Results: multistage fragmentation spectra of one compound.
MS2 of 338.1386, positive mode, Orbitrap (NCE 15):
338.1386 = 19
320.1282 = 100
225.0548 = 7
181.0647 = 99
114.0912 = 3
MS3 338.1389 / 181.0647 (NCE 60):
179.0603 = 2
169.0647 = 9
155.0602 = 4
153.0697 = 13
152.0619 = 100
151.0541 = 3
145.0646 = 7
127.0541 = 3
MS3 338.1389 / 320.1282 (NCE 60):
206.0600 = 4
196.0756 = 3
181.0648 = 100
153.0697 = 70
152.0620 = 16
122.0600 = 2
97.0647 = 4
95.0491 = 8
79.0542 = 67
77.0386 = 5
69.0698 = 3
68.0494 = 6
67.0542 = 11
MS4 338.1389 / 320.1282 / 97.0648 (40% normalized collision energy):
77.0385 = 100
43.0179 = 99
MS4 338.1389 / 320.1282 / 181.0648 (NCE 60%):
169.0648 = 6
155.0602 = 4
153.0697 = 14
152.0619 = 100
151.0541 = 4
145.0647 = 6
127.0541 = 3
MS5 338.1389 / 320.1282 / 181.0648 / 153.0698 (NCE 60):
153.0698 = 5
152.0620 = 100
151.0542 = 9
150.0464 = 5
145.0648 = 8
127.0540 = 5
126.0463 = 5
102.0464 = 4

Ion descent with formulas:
C20H20NO4+, minus C7H11NO3 gives C13H9O+
C20H20NO4+, minus H2O gives C20H18NO3+, minus C14H9NO2 gives C6H9O+
C20H20NO4+, minus H2O gives C20H18NO3+, minus C7H9NO2 gives C13H9O+, minus CO gives C12H9+
- What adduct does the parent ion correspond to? [M+H]+
- Chemical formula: C20H19NO4
- What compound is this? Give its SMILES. C(=O)(NC1CC2CCC1O2)c1ccccc1-c1ccccc1C(=O)O
